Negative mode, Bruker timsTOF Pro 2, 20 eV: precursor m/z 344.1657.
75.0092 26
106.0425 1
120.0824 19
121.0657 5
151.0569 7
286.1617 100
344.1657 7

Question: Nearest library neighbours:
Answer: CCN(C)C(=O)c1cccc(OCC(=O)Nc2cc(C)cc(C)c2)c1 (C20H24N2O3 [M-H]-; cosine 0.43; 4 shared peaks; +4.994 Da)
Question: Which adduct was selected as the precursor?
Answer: [M-H]-
Question: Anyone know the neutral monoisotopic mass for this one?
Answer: 345.1740
Question: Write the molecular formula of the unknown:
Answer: C20H24FNO3
Question: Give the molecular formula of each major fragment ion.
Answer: 286.1617 C18H21FNO-; 151.0569 C9H8FO-; 121.0657 C8H9O-; 120.0824 C8H10N-
Question: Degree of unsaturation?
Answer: 9
Question: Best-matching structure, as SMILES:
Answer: C(=O)(COc1cc(C)cc(C)c1)NCC(CO)Cc1ccc(F)cc1
